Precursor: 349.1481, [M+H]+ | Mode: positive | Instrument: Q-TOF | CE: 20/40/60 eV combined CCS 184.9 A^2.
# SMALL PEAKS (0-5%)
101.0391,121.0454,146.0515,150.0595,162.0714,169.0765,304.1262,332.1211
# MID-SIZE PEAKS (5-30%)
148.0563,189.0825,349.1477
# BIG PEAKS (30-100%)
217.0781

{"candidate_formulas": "C12H24N6O2S2 (+1.7 ppm), C17H18F2N4O2 (+3.0 ppm), C19H24O4S (+3.7 ppm), C11H20N6O7 (+4.2 ppm), C20H25FS2 (+7.6 ppm); 71 CHNOPSFCl formulas within 10 ppm", "formula": "C17H18F2N4O2", "smiles": "Cc1cc(C)n(-c2ccc(C(=O)N3CC(F)CC3C(N)=O)cc2F)n1"}
